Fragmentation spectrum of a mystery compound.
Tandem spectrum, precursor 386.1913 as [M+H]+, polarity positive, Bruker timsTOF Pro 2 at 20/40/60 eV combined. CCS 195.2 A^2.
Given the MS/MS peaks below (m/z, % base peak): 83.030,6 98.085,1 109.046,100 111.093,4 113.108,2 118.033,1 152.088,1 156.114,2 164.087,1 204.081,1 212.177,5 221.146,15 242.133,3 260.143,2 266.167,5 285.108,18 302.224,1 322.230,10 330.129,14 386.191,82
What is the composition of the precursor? C18H29FN3O3S+
List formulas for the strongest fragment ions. 330.129 C14H21FN3O3S+, 285.108 C13H18FN2O2S+, 212.177 C11H22N3O+, 111.093 C6H11N2+, 109.046 C7H6F+
m/z 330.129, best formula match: C14H21FN3O3S+
What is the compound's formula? C18H28FN3O3S
Structure, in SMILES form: CC(C)(C)NC(=O)CN1CCCN(S(=O)(=O)Cc2ccc(F)cc2)CC1
